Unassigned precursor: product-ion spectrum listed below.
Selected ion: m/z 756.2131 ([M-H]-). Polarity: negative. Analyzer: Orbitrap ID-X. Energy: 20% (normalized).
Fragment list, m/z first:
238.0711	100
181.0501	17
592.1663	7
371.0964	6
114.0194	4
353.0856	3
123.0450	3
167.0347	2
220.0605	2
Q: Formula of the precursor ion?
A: C36H38NO17-
Q: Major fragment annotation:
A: 592.1663 C27H30NO14-, 371.0964 C16H19O10-, 238.0711 C11H12NO5-, 181.0501 C9H9O4-, 114.0194 C4H4NO3-
Q: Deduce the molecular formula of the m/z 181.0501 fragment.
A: C9H9O4-
Q: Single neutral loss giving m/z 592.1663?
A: C9H8O3
Q: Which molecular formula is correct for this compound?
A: C36H39NO17
Q: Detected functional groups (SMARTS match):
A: carboxylic acid, ester, amide, phenol, alcohol, methoxy, glycoside
Q: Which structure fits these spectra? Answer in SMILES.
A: O=C(Oc1cc(C)c(C(=O)NC(C)C(=O)O)c(O)c1)c1c(C)cc(OC(=O)c2c(C)cc(OC)cc2O)cc1OC1OC(CO)C(O)C(O)C1OC(C)=O
Q: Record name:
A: Amidepsine I
